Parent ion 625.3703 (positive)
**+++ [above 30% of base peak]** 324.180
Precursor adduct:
[2M+Na]+
Theoretical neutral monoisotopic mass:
301.1903
Give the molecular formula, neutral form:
C16H23N5O
MS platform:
Bruker timsTOF Pro 2
Collision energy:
60 eV
Collision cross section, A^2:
257.5
